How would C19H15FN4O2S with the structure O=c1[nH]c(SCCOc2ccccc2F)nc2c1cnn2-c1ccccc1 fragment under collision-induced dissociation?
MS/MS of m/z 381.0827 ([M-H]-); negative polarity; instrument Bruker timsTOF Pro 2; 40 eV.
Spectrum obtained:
above 30% of base peak: 111.025 [C6H4FO-],269.050 [C13H9N4OS-],243.034 [C11H7N4OS-] | 5-30%: 211.062 [C11H7N4O-] | below 5%: 168.056,141.046
